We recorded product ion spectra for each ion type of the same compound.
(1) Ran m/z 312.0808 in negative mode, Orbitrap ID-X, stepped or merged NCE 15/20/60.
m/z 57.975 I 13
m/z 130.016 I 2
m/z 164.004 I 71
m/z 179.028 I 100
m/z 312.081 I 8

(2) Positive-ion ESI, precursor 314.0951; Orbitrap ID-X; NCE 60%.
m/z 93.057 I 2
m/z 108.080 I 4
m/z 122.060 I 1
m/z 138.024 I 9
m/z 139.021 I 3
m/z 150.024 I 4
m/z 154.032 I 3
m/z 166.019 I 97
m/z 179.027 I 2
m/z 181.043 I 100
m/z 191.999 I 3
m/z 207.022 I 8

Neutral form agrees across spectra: 313.0881 from 312.0808 as [M-H]-; 313.0878 from 314.0951 as [M+H]+.
1. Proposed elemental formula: C16H15N3O2S
2. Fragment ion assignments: from the [M-H]- precursor, 179.028 C8H7N2OS-; 164.004 C7H4N2OS-
3. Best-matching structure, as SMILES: COc1ccc2nc(NC(=O)Nc3cccc(C)c3)sc2c1
